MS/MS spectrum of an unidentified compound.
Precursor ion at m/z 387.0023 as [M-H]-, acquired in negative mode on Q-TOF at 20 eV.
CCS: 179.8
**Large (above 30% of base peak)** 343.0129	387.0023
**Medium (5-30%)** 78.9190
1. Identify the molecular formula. C14H17BrN2O4S
2. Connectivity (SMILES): O=C(O)c1cc(Br)cc(S(=O)(=O)N2CCN3CCCC3C2)c1
3. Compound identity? 3-bromo-5-{octahydropyrrolo[1,2-a]pyrazine-2-sulfonyl}benzoic acid
